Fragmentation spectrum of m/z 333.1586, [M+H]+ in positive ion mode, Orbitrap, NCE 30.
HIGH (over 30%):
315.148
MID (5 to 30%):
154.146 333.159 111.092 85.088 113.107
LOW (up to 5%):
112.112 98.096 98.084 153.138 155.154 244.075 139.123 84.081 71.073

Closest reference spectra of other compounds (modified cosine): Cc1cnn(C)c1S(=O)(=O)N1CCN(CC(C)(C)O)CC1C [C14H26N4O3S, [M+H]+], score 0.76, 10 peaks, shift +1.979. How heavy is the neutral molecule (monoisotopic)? 332.1518. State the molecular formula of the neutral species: C13H24N4O4S. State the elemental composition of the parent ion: C13H25N4O4S+. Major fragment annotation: 315.148 C13H23N4O3S+, 154.146 C9H18N2+, 111.092 C6H11N2+. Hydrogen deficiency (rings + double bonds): 4. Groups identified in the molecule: alcohol; tertiary amine; sulfonamide; piperazine. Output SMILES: Cc1onc(N)c1S(=O)(=O)N1CCN(CC(C)(C)O)C(C)C1.
